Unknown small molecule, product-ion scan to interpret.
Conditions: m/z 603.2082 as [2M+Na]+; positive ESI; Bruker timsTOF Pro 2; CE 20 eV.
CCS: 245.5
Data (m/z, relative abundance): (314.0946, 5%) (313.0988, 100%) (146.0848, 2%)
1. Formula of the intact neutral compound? C15H18N2O2S
2. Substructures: amide; thioether; pyridine; furan
3. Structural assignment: Cc1ccc2oc(C(=O)N3CCSC(C)(C)C3)cc2n1
